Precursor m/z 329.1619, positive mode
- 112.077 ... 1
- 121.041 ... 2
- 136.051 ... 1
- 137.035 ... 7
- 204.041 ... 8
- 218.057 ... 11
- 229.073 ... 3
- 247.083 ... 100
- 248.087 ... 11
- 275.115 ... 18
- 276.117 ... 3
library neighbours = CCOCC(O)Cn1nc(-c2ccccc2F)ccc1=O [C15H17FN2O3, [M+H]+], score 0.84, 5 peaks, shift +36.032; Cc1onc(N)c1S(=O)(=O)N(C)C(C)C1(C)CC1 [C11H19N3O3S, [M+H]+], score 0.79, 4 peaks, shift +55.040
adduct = [M+H]+
neutral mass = 328.1535
candidate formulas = C14H21FN4O4 (-0.2 ppm), C15H25N2O4P (-1.7 ppm), C17H20N4O3 (+3.3 ppm), C15H22F2N4S (+4.0 ppm), C12H20F4N4O2 (+7.3 ppm); 43 CHNOPSFCl formulas within 10 ppm
formula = C17H20N4O3
precursor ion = C17H21N4O3+
rdbe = 10
smiles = CNC(=O)C1(c2nc(-c3ccc(OCC4CC4)nc3)no2)CCC1
name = 1-{3-[6-(cyclopropylmethoxy)pyridin-3-yl]-1,2,4-oxadiazol-5-yl}-N-methylcyclobutane-1-carboxamide
instrument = Bruker timsTOF Pro 2
collision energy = 40 eV
